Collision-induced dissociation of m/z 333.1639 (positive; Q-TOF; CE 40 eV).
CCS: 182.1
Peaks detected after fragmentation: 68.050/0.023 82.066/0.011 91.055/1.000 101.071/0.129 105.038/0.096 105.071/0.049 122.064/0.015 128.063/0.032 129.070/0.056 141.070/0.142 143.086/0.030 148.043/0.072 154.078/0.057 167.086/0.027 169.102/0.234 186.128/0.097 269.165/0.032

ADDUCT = [M+H]+
FORMULA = C18H24N2O2S
SMILES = CC(CS(C)=O)NC(=O)N1C2C=C(c3ccccc3)CC1CC2
